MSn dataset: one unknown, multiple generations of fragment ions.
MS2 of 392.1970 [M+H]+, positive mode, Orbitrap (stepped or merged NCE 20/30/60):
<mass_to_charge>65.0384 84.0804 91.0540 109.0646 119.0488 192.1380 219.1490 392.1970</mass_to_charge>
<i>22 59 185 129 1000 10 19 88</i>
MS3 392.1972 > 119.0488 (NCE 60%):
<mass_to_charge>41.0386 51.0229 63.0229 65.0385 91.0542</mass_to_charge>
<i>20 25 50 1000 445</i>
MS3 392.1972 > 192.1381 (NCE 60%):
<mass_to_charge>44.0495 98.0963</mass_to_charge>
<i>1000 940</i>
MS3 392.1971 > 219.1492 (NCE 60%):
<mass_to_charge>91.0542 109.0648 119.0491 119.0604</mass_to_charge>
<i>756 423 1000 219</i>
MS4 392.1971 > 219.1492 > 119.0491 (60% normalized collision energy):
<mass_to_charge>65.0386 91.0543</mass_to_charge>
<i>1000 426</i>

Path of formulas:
C23H26N3O3+ -(C15H19N3O2)-> C8H7O+
C23H26N3O3+ -(C11H8N2O2)-> C12H18NO+
C23H26N3O3+ -(C10H7NO2)-> C13H19N2O+ -(C5H12N2)-> C8H7O+
What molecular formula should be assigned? C23H25N3O3. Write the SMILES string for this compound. Cc1ccc(C(=O)N2CCC(NC(=O)Cc3ccc4c(c3)NC(=O)C4)CC2)cc1.
